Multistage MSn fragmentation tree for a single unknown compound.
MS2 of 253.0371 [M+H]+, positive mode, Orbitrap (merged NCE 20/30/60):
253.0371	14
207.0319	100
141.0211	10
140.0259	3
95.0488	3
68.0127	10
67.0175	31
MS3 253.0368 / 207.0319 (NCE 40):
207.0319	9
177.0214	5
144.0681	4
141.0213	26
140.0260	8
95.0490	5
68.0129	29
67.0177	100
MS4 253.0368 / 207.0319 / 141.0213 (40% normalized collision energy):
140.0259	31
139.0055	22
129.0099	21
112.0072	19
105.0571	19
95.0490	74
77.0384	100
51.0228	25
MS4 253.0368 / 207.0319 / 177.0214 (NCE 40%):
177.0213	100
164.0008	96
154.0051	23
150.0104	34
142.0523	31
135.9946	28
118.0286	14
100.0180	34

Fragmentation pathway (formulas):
C11H10ClN2O3+, minus CH2O2 gives C10H8ClN2O+, minus CH2O gives C9H6ClN2+
Q: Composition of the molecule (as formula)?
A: C11H9ClN2O3
Q: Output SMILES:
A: O=C(O)CC1=NN(c2cccc(Cl)c2)C(=O)C1
